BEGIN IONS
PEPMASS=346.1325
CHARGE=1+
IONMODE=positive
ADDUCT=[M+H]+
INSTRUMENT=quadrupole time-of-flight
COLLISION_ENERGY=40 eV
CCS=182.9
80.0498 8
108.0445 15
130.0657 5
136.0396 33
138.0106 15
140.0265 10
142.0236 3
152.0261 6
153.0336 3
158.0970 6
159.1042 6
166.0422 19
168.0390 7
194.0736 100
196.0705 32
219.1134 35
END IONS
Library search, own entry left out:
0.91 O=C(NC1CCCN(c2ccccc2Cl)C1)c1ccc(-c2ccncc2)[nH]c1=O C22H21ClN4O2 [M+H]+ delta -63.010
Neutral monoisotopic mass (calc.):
345.1244
Elemental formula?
C18H20ClN3O2
Parent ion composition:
C18H21ClN3O2+
Formula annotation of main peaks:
219.1134 C12H15N2O2+; 194.0736 C11H13ClN+; 136.0396 C7H6NO2+
Assigned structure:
C(=O)(NC1CCCN(c2ccccc2Cl)C1)c1ccn(C)c(=O)c1
